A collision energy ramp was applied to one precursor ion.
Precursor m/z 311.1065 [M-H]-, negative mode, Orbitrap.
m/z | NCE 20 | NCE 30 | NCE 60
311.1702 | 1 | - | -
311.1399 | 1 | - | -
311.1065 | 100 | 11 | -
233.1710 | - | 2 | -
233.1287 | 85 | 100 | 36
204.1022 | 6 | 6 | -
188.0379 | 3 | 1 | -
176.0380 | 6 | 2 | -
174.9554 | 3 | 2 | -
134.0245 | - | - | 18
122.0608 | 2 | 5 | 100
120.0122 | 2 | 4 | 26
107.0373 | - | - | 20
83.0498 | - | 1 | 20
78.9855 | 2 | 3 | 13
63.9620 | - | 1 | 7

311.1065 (C14H19N2O4S-) dominates at low energy and 122.0608 (C7H8NO-) at high energy.
formula: C14H20N2O4S
smiles: COc1ccccc1NC(=O)C1CCCN(S(C)(=O)=O)C1
